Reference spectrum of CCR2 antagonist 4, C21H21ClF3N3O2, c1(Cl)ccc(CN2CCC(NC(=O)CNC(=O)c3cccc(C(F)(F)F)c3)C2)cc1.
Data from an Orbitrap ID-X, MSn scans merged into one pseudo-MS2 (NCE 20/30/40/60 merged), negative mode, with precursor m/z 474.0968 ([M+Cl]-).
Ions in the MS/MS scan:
41.9984,0.03[CNO-]  145.0266,0.17[C7H4F3-]  162.0357,0.10[C9H5FNO-]  182.0416,0.04  202.0482,0.06[C9H7F3NO-]  228.0271,0.04  292.0847,0.11  438.1187,1.00[C21H20ClF3N3O2-]  474.0968,0.11
